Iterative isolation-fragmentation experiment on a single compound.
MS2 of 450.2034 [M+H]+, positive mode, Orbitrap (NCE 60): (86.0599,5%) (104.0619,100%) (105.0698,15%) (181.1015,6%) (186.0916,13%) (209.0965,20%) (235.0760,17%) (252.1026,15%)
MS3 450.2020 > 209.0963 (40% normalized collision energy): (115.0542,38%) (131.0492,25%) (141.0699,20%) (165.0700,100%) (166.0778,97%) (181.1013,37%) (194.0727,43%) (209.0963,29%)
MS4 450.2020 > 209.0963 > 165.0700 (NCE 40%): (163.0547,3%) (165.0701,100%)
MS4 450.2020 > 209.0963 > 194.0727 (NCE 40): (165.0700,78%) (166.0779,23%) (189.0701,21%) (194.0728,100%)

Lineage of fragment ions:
C25H28N3O5+ -(C10H15N3O4)-> C15H13O+ -(C2H4O)-> C13H9+
C25H28N3O5+ -(C10H15N3O4)-> C15H13O+ -(CH3)-> C14H10O+
{"formula": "C25H27N3O5", "class": "Organoheterocyclic compounds / Isoindoles and derivatives", "name": "Iberdomide", "smiles": "O=C1CCC(N2Cc3c(OCc4ccc(CN5CCOCC5)cc4)cccc3C2=O)C(=O)N1"}
